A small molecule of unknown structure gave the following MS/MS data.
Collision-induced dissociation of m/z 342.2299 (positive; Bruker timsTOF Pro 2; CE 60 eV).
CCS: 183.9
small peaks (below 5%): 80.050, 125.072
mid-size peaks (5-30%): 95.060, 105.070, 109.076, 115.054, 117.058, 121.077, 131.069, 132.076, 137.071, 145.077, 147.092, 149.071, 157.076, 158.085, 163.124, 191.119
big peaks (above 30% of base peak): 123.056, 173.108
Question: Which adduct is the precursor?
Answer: [M+H]+
Question: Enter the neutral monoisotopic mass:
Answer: 341.2216
Question: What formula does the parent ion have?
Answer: C19H28N5O+
Question: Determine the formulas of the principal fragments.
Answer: 173.108 C11H13N2+; 158.085 C10H10N2+; 149.071 C8H9N2O+; 145.077 C9H9N2+; 123.056 C6H7N2O+; 121.077 C7H9N2+; 117.058 C8H7N+; 95.060 C5H7N2+
Question: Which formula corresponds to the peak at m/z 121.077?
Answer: C7H9N2+
Question: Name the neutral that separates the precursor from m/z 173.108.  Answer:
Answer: C8H15N3O
Question: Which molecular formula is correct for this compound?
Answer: C19H27N5O
Question: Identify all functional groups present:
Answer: amide, piperidine, pyrazole
Question: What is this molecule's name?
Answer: 1-(3-cyclohexyl-1-methyl-1H-pyrazole-4-carbonyl)-3-(1H-pyrazol-1-yl)piperidine
Question: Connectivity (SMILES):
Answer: Cn1cc(C(=O)N2CCCC(n3cccn3)C2)c(C2CCCCC2)n1
